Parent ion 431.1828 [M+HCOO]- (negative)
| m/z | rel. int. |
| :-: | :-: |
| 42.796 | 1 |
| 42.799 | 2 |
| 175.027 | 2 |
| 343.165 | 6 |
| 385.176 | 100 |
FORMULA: C21H26N2O5
FRAGMENTS: 385.176 C21H25N2O5-, 343.165 C19H23N2O4-
CLASS: Organoheterocyclic compounds > Benzoxazines > Benzoxazinones
SMILES: COc1ccc(CC(C)(C)NCC(O)c2cc(O)cc3c2OCC(=O)N3)cc1
NAME: Olodaterol
INSTRUMENT: Orbitrap ID-X
COLLISION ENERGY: NCE 20%
